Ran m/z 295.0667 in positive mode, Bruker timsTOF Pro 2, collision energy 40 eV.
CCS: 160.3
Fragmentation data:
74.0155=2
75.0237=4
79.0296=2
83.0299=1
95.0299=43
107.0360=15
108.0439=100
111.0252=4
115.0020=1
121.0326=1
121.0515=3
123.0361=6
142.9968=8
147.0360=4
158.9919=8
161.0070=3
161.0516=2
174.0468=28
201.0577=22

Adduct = [M+H]+
Formula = C12H11FN4O2S
Rdbe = 9
Groups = aniline nitrogen; nitrile; sulfonamide; benzene ring; pyrazole; aryl fluoride
Smiles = CCn1ncc(C#N)c1NS(=O)(=O)c1ccccc1F
